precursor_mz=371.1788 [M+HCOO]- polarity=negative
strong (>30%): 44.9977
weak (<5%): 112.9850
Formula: C17H24F2N2O2
Name: N-[(1R)-1-(2,4-difluorophenyl)ethyl]-4-ethyl-4-(hydroxymethyl)piperidine-1-carboxamide
Smiles: CCC1(CO)CCN(C(=O)NC(C)c2ccc(F)cc2F)CC1
Instrument: Orbitrap ID-X
Collision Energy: NCE 20%
